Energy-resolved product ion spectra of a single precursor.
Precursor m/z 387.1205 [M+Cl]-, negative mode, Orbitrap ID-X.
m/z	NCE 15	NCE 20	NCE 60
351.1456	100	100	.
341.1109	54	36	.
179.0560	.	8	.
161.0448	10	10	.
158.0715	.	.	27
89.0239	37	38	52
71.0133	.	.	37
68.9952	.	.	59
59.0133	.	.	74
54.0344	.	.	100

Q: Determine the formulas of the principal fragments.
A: 161.0448 C7H6F3N-, 68.9952 CF3-
Q: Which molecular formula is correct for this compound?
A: C17H19F3N4O
Q: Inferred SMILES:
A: Cn1nc(-c2cccnc2)cc1C(=O)NC1(C(F)(F)F)CCCCC1
